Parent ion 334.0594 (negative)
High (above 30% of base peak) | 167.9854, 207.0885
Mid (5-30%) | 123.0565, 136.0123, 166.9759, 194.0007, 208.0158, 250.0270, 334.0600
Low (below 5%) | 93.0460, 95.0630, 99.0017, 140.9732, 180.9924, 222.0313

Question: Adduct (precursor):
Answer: [M-H]-
Question: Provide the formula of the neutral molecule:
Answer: C11H12F3N5O2S
Question: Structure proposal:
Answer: n1oc(C2CCC(CNc3nc(C(F)(F)F)ns3)O2)nc1C
Question: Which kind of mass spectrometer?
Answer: Bruker timsTOF Pro 2
Question: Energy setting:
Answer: 40 eV
Question: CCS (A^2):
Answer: 172.6
